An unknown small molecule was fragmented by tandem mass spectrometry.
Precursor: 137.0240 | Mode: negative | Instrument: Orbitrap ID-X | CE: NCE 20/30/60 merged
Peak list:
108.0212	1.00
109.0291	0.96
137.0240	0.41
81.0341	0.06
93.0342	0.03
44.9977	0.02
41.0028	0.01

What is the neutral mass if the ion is [M-H]-? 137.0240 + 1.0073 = 138.0313 Da.
For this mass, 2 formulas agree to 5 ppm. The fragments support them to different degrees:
C5H8F2S -1.5 ppm, 0%
C7H6O3 -3.0 ppm, 100%
Assigning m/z 108.0212 as C6H4O2- works for C7H6O3; the same peak has no subformula in C5H8F2S.
Fragment-based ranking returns C7H6O3; error = -3.0 ppm, RDBE = 5.
Key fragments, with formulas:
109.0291 C6H5O2-, loss of carbon monoxide (CO)
108.0212 C6H4O2-, loss of CHO
81.0341 C5H5O-, loss of C2O2
Which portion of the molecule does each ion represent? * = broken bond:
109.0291 *c1cc(O)ccc1O
108.0212 *c1cc(O)ccc1O
Our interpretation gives 2,5-Dihydroxybenzaldehyde (C7H6O3): O=Cc1cc(O)ccc1O
Compound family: Carbonyl compounds
